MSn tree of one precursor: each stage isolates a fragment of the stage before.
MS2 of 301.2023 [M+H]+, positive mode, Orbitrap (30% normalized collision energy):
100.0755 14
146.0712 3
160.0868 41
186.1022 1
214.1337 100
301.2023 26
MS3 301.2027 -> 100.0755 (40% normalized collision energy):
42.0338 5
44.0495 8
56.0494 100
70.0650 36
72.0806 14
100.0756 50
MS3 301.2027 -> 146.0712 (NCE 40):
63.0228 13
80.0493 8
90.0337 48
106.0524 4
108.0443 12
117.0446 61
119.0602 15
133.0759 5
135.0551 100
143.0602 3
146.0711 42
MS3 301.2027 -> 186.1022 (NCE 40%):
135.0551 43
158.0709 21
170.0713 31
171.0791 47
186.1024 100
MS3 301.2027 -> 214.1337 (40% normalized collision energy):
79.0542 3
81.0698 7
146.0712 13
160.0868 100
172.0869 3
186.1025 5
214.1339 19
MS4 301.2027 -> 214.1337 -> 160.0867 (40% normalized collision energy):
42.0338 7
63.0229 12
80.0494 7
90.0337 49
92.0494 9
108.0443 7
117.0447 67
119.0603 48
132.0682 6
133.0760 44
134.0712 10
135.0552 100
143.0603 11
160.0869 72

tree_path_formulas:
C17H25N4O+ -(C12H15N3)-> C5H10NO+
C17H25N4O+ -(C9H17NO)-> C8H8N3+
C17H25N4O+ -(C6H13NO)-> C11H12N3+
C17H25N4O+ -(C4H9NO)-> C13H16N3+ -(C4H6)-> C9H10N3+
Question: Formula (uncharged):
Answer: C17H24N4O
Question: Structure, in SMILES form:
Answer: Cc1nc(N2CCCC(CN3CCOCC3)C2)ccc1C#N
